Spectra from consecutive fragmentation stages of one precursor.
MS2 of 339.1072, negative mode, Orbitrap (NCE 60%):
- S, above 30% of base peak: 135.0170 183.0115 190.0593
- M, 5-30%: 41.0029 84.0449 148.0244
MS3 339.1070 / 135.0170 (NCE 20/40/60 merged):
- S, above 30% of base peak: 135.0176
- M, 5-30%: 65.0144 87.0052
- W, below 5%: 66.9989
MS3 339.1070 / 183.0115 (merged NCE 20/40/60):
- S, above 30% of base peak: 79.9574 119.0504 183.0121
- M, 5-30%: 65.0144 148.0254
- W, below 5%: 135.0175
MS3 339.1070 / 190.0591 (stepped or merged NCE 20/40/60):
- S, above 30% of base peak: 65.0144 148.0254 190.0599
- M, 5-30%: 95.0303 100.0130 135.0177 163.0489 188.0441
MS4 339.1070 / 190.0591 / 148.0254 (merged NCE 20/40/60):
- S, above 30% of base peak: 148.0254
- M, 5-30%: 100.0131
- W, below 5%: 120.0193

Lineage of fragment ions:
C15H14F3N4O2-, minus C11H12N2O2 gives C4H2F3N2-
C15H14F3N4O2-, minus C8H7NO2 gives C7H7F3N3-, minus C2H4N gives C5H3F3N2-
Adduct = [M-H]-
Formula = C15H15F3N4O2
Smiles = C1Cn2nc(C(F)(F)F)cc2CN1C(=O)CCc1ccc(=O)[nH]c1
